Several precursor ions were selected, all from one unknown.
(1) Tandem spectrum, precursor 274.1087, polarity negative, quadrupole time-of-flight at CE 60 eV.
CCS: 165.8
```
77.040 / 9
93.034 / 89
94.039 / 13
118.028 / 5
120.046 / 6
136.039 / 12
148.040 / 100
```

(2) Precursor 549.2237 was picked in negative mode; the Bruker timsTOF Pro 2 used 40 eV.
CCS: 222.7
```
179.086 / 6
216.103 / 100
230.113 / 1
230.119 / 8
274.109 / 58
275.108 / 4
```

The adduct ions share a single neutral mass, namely 275.1160 from 274.1087 as [M-H]-; 275.1155 from 549.2237 as [2M-H]-.
What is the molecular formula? C15H17NO4
Main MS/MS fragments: from the [2M-H]- precursor, 274.109 C15H16NO4-; 230.119 C14H16NO2-; 216.103 C13H14NO2-
Predicted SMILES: O=C(O)COc1cccc(C(=O)NCC2CC=CC2)c1
